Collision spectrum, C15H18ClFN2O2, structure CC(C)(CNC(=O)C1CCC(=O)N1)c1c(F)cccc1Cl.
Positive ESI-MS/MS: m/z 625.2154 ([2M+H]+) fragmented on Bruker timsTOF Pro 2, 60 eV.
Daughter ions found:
- 72.0807 [15%]
- 84.0443 [100%]
- 129.0650 [4%]
- 143.0062 [86%]
- 185.0528 [12%]
- 202.0799 [65%]
CCS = 235.1
